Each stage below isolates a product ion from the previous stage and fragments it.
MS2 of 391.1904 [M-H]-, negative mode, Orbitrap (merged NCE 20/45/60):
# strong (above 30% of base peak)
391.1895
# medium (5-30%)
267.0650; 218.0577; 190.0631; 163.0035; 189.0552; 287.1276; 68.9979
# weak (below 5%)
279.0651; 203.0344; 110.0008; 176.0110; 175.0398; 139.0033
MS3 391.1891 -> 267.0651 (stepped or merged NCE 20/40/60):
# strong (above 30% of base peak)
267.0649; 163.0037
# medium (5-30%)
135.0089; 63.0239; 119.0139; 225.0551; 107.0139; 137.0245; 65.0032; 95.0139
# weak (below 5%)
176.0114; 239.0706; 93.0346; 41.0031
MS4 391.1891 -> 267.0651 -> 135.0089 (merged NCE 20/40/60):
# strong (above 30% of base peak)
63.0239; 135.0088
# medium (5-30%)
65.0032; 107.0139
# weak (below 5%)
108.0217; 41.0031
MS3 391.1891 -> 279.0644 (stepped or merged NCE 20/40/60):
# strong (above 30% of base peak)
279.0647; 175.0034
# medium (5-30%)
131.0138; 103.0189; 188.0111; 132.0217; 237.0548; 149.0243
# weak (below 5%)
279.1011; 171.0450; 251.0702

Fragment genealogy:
C25H27O4- -(C9H16)-> C16H11O4- -(C9H8O)-> C7H3O3-
Which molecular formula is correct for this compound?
C25H28O4
What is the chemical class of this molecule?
Flavonoids / Flavans
Where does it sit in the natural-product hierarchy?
Shikimates and Phenylpropanoids > Flavonoids > Flavanones
Compound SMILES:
Oc1cc(O)c2c(c1CC=C(C)CCC=C(C)C)OC(c1ccccc1)CC2=O
Which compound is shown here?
8-[(2E)-3,7-dimethylocta-2,6-dienyl]-5,7-dihydroxy-2-phenyl-2,3-dihydrochromen-4-one
